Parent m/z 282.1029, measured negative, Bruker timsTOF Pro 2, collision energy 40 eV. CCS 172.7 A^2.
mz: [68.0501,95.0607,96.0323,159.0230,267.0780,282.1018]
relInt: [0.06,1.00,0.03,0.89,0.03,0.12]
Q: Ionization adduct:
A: [M-H]-
Q: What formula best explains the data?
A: C11H17N5O2S
Q: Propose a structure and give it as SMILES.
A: O=S(=O)(Nc1cn(C)nc1CC)c1c(C)cnn1C
